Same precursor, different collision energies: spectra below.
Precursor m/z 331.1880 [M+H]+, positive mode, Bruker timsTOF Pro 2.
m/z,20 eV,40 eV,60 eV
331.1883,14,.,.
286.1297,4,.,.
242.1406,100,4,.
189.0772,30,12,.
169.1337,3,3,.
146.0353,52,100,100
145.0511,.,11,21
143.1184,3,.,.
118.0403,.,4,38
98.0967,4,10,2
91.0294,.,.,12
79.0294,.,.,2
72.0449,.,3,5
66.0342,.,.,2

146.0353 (C7H4N3O+) becomes the base peak at high energy, while 242.1406 (C13H16N5+) holds that role at low energy.
Q: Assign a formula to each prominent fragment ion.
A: 242.1406 C13H16N5+; 189.0772 C9H9N4O+; 146.0353 C7H4N3O+; 145.0511 C7H5N4+; 118.0403 C6H4N3+; 98.0967 C6H12N+
Q: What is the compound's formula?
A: C16H22N6O2
Q: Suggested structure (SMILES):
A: CN(C)C(=O)N1CCN(C(=O)c2cnn3cccnc23)C(C)(C)C1
